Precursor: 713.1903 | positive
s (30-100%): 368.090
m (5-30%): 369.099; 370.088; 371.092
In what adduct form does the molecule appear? [2M+Na]+. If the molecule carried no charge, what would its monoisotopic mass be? 345.0993. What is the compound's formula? C16H16ClN5O2. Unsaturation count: 11. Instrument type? Bruker timsTOF Pro 2. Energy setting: 40 eV. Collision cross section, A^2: 274.7.
